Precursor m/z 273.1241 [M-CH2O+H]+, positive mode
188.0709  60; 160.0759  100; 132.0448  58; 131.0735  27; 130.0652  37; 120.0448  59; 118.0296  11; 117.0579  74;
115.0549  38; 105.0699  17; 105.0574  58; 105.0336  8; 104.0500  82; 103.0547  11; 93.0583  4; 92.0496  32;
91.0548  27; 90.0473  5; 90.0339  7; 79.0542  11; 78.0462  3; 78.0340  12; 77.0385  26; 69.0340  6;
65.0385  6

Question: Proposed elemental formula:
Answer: C16H18N2O4
Question: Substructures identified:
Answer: amide; methoxy; benzene ring
Question: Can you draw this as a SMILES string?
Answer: COc1cc(C(=O)NCC2CCOC2c2ccccc2)on1
Question: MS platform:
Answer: Bruker timsTOF Pro 2
Question: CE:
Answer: 60 eV
Question: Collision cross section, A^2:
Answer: 164.7
